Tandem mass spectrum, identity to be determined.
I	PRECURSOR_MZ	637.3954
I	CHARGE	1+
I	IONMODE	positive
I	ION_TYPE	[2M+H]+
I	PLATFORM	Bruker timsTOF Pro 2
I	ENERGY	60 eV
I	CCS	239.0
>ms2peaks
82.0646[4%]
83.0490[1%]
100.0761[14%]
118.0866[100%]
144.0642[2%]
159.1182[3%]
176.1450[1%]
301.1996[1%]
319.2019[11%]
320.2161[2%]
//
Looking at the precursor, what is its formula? C36H53N4O6+
Fragment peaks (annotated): 319.2019 C18H27N2O3+; 118.0866 C5H12NO2+; 100.0761 C5H10NO+; 82.0646 C5H8N+
m/z 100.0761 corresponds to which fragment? C5H10NO+
What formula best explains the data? C18H26N2O3
Does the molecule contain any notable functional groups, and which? alcohol; urea; benzene ring; pyrrolidine
SMILES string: O=C(NC1CCCC(c2ccccc2)C1)N1CC(O)CC1CO
